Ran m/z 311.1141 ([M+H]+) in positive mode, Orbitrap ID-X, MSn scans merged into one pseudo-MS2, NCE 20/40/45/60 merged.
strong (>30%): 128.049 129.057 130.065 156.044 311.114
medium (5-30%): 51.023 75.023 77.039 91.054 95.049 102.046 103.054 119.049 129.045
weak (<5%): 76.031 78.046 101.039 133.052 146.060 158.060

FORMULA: C16H14N4O3
GROUPS: amide; imide; urea; benzene ring; pyridine; piperazine
SMILES: O=C1NC(=O)N2CCN(C(=O)c3ccnc4ccccc34)CC12
